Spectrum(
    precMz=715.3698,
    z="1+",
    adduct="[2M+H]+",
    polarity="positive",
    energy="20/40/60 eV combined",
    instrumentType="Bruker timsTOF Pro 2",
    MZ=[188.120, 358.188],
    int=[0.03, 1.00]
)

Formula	C18H23N5O3
Smiles	CC(=O)N1CC(O)CC1c1nc(-c2ccnc(N3CCCCC3)c2)no1
